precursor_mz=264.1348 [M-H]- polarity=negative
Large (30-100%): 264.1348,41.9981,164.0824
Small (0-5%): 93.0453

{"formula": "C13H19N3O3", "fragments": "164.0824 C8H10N3O-, 41.9981 CNO-", "diagnostic_ions": "41.9981 = cyanate", "smiles": "CC(C)c1ncncc1C(=O)NCC(C)(C)C(=O)O", "instrument": "Orbitrap ID-X", "collision_energy": "merged NCE 20/30/60"}
